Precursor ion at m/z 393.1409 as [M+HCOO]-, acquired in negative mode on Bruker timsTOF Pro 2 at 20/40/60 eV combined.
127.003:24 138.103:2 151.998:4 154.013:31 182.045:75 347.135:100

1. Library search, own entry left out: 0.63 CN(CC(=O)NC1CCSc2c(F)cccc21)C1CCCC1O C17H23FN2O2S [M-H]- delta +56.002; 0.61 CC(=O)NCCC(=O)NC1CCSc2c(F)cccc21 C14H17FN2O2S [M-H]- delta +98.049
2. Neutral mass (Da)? 348.1420
3. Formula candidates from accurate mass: C17H21FN4OS (+2.0 ppm), C12H24N6O2S2 (+7.1 ppm), C14H25FN4OS2 (-7.7 ppm); 69 CHNOPSFCl formulas within 10 ppm
4. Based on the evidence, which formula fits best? C17H21FN4OS
5. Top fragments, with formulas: 347.135 C17H20FN4OS-; 182.045 C9H9FNS-; 154.013 C7H5FNS-; 151.998 C7H3FNS-; 127.003 C6H4FS-
6. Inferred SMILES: Cc1[nH]ncc1CCCNC(=O)NC1CCSc2c(F)cccc21
7. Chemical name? 1-(8-fluoro-3,4-dihydro-2H-1-benzothiopyran-4-yl)-3-[3-(5-methyl-1H-pyrazol-4-yl)propyl]urea
